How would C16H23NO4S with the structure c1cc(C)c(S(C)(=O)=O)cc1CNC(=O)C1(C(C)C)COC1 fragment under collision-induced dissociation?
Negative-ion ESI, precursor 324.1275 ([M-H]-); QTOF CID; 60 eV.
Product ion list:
167.016/5 [C8H7O2S-]; 164.014/3; 130.068/2; 119.049/3; 116.050/3 [C8H6N-]; 112.075/7 [C6H10NO-]; 106.041/8 [C7H6O-]; 83.050/100 [C5H7O-]; 82.066/34 [C5H8N-]; 78.986/42 [CH3O2S-]; 63.961/10 [O2S-]
Collision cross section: 177.8
